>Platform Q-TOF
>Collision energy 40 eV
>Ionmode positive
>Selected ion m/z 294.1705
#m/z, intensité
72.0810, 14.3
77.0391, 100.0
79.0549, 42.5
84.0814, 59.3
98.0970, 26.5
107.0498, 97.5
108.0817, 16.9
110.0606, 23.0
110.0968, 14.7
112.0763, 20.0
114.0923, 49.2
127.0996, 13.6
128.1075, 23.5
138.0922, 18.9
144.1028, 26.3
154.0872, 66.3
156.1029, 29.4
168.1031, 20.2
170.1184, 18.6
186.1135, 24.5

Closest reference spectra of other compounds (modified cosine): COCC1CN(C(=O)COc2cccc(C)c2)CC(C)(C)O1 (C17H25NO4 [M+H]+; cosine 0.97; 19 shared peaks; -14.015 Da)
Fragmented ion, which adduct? [M+H]+
Which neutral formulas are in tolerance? C16H23NO4 (+1.8 ppm), C9H20F5N5 (-2.3 ppm), C17H19N5 (-2.8 ppm), C10H24N5O3P (+5.3 ppm), C13H27NO4S (-9.7 ppm); 14 CHNOPSFCl formulas within 10 ppm
Which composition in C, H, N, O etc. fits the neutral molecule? C16H23NO4
Precursor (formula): C16H24NO4+
Proposed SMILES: COCC1CN(C(=O)COc2ccccc2)CC(C)(C)O1
